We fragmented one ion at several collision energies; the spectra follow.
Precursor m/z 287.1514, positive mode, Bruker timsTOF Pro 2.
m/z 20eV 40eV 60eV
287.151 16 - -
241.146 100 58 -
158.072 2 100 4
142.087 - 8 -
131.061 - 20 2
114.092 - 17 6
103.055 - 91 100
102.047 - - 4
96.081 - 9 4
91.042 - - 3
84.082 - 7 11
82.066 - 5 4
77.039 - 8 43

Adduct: [M+H]+
Fragments: 241.146 C14H17N4+, 158.072 C9H8N3+, 114.092 C6H12NO+, 84.082 C5H10N+, 77.039 C6H5+
Formula: C15H18N4O2
Smiles: CC1(C(=O)O)CCCN1Cc1ncn(-c2ccccc2)n1
